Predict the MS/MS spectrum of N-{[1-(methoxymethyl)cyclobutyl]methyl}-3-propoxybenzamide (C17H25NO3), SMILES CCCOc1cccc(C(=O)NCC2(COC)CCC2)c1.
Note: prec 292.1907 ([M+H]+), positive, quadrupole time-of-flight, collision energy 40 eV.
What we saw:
77.039 26
79.055 43
81.071 34
91.055 45
93.034 346
95.050 86
107.050 22
121.029 714
135.082 289
153.092 29
163.077 999
Collision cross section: 175.6
